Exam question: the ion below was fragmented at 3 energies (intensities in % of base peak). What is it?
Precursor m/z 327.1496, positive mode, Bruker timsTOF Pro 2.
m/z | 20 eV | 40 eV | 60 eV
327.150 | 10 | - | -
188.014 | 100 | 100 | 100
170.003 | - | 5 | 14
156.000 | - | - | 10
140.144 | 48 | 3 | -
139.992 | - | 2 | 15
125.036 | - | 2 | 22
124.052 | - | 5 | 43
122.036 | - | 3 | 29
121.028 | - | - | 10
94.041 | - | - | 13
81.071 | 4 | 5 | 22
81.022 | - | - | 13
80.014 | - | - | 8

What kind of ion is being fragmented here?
[M+H]+
Candidate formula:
C14H22N4O3S
What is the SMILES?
Cn1ncc(C(=O)NC2CC2C2CCCCC2)c1S(N)(=O)=O
